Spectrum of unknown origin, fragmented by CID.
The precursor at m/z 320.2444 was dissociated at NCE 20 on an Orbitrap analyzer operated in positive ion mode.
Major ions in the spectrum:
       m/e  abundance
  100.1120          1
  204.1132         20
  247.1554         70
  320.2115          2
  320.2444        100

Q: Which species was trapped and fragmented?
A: [M+H]+
Q: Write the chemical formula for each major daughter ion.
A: 247.1554 C13H19N4O+; 204.1132 C11H14N3O+
Q: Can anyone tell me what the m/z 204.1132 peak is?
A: C11H14N3O+
Q: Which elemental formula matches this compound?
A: C17H29N5O
Q: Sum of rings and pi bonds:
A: 6
Q: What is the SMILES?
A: CCN(CC)CCNC(=O)c1ccc(N2CCN(C)CC2)nc1
